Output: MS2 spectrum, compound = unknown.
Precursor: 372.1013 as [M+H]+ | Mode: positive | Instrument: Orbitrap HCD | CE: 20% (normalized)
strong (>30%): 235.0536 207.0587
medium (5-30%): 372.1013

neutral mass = 371.0940
precursor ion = C18H18N3O4S+
fragments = 235.0536 C11H11N2O2S+; 207.0587 C10H11N2OS+
formula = C18H17N3O4S
rdbe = 12
groups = amide; methoxy; benzene ring; thiazole
smiles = COc1cccc2sc(N(C)CC(=O)Nc3ccc4c(c3)OCO4)nc12
